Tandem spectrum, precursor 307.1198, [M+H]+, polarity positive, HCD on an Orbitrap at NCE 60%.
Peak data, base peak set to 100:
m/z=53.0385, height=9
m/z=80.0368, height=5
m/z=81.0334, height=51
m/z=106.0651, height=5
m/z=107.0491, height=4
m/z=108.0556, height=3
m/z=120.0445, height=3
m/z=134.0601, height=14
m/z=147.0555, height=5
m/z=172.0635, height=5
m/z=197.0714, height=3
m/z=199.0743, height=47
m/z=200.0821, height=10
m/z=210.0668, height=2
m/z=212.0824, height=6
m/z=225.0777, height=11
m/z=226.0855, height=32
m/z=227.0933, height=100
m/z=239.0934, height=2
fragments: 227.0933 C12H11N4O+, 225.0777 C12H9N4O+, 212.0824 C12H10N3O+, 81.0334 C5H5O+, 53.0385 C4H5+
formula: C17H14N4O2
groups: phenol; aniline nitrogen; benzene ring; furan; imidazole
name: IRAK inhibitor 2
smiles: c1(CNc2ccc3ncc(-c4ccc(O)cc4)n3n2)ccco1
